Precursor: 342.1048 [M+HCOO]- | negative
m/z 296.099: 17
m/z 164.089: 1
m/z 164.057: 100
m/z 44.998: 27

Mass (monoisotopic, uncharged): 297.1073
Which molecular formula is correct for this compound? C11H15N5O5
Formula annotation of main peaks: 296.099 C11H14N5O5-
NP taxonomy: Carbohydrates; Nucleosides; Purine nucleos(t)ides
Identity: Spongosine
In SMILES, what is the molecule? OC1C(O)C(CO)OC1n1cnc2c(N)nc(OC)nc21
What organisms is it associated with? Vibrio harveyi
Instrument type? Orbitrap ID-X
Collision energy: 20% (normalized)
